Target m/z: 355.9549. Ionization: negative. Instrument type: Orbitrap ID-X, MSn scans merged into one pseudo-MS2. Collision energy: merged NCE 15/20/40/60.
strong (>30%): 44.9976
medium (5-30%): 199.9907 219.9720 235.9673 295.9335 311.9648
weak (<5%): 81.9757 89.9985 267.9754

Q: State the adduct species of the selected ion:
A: [M+HCOO]-
Q: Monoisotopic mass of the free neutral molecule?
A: 310.9575
Q: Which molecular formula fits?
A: C13H7Cl2NO2S
Q: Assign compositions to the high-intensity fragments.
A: 311.9648 C13H8Cl2NO2S-, 295.9335 C12H4Cl2NO2S-, 235.9673 C11H4Cl2NO-, 219.9720 C11H4Cl2N-, 199.9907 C11H3ClNO-
Q: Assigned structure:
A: CSc1cc(-c2ccc(Cl)c(Cl)c2)oc(=O)c1C#N
